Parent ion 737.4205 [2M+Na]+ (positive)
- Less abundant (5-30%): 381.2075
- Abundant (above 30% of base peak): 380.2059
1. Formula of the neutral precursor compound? C19H27N5O2
2. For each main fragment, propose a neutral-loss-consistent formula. 380.2059 C19H27N5NaO2+
3. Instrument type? Bruker timsTOF Pro 2
4. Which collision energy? stepped 20/40/60 eV
5. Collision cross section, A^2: 271.6
